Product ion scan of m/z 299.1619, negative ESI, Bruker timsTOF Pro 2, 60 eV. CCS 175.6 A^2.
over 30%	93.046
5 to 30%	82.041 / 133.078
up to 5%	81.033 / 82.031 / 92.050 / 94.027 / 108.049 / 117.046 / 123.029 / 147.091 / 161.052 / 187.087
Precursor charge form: [M-H]-. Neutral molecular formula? C15H20N6O. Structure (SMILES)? n1ccccc1N1CC(C)C(C(=O)NCc2ncnn2C)C1.
